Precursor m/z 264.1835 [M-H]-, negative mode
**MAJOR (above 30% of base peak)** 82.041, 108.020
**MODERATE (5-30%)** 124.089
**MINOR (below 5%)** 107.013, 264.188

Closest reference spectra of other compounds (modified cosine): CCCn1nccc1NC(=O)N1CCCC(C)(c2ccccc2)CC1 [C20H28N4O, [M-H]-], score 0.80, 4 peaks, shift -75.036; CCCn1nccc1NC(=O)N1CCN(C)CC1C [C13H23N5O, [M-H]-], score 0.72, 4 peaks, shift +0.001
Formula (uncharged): C13H23N5O
What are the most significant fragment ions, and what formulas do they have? 124.089 C6H10N3-; 108.020 C4H2N3O-; 82.041 C3H4N3-
Predicted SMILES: CC1CN(C)CCN1C(=O)Nc1ccnn1C(C)C
MS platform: Bruker timsTOF Pro 2
CE: 40 eV
Collision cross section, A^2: 169.3
